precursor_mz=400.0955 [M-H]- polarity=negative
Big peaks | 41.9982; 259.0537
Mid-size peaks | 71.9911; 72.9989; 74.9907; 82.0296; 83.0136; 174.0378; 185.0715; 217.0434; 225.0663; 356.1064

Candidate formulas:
C13H21ClF5NO5 (-0.2 ppm), C15H20F5N3S2 (+2.2 ppm), C19H19N3O5S (-4.4 ppm), C11H21Cl2F4N5O2 (+4.8 ppm); 90 CHNOPSFCl formulas within 5 ppm
Formula:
C19H19N3O5S
What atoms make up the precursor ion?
C19H18N3O5S-
Single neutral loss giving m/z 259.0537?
C6H7NO3
Do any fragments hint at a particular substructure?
41.9982 = cyanate
Can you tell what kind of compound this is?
Carboxylic acids and derivatives / Amino acids, peptides, and analogues
Best-matching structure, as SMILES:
Cc1onc(-c2ccccc2)c1C(=O)NC1C(=O)N2C1SC(C)(C)C2C(=O)O
What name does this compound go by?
oxacillin
Instrument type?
Orbitrap ID-X, MSn scans merged into one pseudo-MS2
Collision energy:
NCE 15/20/40/60 merged
